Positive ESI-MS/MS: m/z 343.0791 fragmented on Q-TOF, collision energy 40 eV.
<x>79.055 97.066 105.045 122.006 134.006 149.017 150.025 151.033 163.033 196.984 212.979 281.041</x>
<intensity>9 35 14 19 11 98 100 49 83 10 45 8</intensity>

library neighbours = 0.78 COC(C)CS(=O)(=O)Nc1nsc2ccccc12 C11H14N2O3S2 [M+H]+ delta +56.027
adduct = [M+H]+
formula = C14H18N2O4S2
fragments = 212.979 C7H5N2O2S2+, 196.984 C7H5N2OS2+, 151.033 C7H7N2S+, 150.025 C7H6N2S+, 149.017 C7H5N2S+, 134.006 C7H4NS+, 97.066 C6H9O+, 79.055 C6H7+
smiles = COC(CS(=O)(=O)Nc1nsc2ccccc12)C1CCOC1
